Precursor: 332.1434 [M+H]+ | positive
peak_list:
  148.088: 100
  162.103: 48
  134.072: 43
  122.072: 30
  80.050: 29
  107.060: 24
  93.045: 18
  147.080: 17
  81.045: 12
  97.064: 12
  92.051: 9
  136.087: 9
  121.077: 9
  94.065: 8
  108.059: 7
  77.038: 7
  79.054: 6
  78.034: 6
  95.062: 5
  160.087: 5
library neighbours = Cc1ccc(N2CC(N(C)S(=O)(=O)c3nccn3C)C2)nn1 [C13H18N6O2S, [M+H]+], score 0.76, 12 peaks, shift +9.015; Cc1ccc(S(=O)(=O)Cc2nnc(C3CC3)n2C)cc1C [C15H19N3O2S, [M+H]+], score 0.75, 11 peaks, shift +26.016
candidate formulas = C17H21N3O2S (+2.0 ppm), C9H25N5O4S2 (+4.0 ppm), C12H21F4N3OS (+6.0 ppm); 53 CHNOPSFCl formulas within 10 ppm
formula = C17H21N3O2S
smiles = Cc1ccc(S(=O)(=O)Cc2nnc(C3CC3)n2C2CC2)c(C)c1
instrument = Bruker timsTOF Pro 2
collision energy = 60 eV
ccs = 176.7
